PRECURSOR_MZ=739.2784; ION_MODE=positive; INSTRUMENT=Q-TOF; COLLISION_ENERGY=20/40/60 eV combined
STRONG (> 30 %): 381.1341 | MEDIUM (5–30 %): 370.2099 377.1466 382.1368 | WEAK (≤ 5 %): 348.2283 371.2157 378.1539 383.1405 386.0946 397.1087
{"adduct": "[2M+Na]+", "formula": "C18H19FN4O3", "precursor_ion": "C36H38F2N8NaO6+"}
